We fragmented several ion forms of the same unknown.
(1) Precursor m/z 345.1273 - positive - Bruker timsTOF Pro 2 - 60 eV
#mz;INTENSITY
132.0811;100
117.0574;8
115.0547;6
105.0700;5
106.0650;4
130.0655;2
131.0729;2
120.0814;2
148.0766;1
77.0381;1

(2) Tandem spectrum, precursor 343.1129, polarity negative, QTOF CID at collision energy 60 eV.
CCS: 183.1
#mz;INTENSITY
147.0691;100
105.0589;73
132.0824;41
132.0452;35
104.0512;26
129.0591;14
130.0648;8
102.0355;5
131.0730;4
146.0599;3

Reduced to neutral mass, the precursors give 344.1200 from 345.1273 as [M+H]+, 344.1202 from 343.1129 as [M-H]-.
Formula: C18H20N2O3S
Fragments: from the [M+H]+ precursor, 132.0811 C9H10N+, 117.0574 C8H7N+, 115.0547 C9H7+, 106.0650 C7H8N+, 105.0700 C8H9+
Smiles: CC(=O)Nc1cc(S(=O)(=O)Nc2ccc3c(c2)CCC3)ccc1C
